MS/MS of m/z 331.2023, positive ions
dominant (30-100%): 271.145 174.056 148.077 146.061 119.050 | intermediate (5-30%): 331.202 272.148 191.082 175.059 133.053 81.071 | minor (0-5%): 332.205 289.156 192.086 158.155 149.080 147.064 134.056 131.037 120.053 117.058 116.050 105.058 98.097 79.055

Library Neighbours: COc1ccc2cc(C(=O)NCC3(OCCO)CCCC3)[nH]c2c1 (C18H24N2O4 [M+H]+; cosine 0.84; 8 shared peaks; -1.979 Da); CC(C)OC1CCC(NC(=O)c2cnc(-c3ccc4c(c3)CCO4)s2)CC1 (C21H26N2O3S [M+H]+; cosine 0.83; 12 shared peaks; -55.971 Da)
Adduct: [M+H]+
Neutral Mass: 330.1943
Candidate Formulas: C10H28FN6O3P (+1.7 ppm), C19H26N2O3 (+2.1 ppm), C13H28F2N2O5 (-4.9 ppm); 25 CHNOPSFCl formulas within 10 ppm
Formula: C19H26N2O3
Smiles: C(=O)(NC1CCC(OC(C)C)CC1)c1cc2cc(OC)ccc2[nH]1
Instrument: Bruker timsTOF Pro 2
Collision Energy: stepped 20/40/60 eV
Ccs: 184.2
